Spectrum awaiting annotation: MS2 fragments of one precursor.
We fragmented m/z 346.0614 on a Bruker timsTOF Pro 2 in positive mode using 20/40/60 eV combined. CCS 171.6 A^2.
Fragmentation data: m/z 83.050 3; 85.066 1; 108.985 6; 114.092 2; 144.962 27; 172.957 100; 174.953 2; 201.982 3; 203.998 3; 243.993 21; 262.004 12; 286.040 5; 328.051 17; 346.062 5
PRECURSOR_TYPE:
[M+H]+
Which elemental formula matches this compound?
C15H17Cl2NO4
Which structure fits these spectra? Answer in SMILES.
O=C(O)CCN(C(=O)c1cccc(Cl)c1Cl)C1CCOCC1
Identity:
3-[1-(2,3-dichlorophenyl)-N-(oxan-4-yl)formamido]propanoic acid
